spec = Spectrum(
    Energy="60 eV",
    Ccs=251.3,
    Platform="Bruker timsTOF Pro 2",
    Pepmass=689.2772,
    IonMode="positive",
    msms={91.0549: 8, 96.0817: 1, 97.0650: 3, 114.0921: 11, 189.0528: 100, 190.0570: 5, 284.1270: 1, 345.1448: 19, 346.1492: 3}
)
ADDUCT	[2M+H]+
FORMULA	C16H19F3N2O3
GROUPS	urea; benzene ring; trifluoromethyl
SMILES	O=C(NCc1ccccc1OCC(F)(F)F)NC1CC2CCC1O2
